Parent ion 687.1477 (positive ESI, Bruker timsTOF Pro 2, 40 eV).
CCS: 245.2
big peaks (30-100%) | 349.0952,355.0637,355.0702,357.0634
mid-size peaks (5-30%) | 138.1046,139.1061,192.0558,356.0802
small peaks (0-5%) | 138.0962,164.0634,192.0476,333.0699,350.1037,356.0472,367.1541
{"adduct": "[2M+Na]+", "formula": "C14H13ClN6O2", "smiles": "Cc1cccc(Cl)c1NC(=O)Cn1nnc2c(cnn2C)c1=O", "name": "N-(2-chloro-6-methylphenyl)-2-{7-methyl-4-oxo-3H,4H,7H-pyrazolo[3,4-d][1,2,3]triazin-3-yl}acetamide"}
